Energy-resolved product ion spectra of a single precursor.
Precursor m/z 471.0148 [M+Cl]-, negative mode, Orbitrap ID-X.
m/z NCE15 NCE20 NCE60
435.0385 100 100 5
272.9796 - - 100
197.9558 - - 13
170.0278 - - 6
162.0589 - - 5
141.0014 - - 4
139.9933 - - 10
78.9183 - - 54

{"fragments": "435.0385 C19H20BrN2O3S-; 197.9558 C7H5BrNO-; 78.9183 Br-", "formula": "C19H21BrN2O3S", "smiles": "CN(C1CCCC1)S(=O)(=O)c1ccc(C(=O)Nc2cccc(Br)c2)cc1"}
